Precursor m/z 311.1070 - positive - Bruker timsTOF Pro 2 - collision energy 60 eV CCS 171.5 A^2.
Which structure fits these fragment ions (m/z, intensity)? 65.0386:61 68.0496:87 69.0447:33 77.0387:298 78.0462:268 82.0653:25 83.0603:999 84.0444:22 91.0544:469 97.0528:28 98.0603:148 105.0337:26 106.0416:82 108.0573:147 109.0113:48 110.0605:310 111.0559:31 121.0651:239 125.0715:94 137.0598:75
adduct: [M+H]+
neutral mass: 310.0987
precursor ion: C14H19N2O4S+
fragments: 110.0605 C6H8NO+, 91.0544 C7H7+, 83.0603 C4H7N2+
diagnostic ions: 77.0387 = phenyl
formula: C14H18N2O4S
smiles: COc1ccc(S(=O)(=O)NCc2oc(C)nc2C)c(C)c1
name: N-[(2,4-dimethyl-1,3-oxazol-5-yl)methyl]-4-methoxy-2-methylbenzene-1-sulfonamide
